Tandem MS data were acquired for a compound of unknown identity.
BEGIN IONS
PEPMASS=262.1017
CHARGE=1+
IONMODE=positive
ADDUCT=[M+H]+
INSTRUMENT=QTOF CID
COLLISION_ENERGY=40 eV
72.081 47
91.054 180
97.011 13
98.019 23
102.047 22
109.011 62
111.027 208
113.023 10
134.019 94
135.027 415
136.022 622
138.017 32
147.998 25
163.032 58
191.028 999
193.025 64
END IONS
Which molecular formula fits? C13H15N3OS. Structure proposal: Cc1ccc(-c2cc(C(=O)N3CCCC3)n[nH]2)s1.
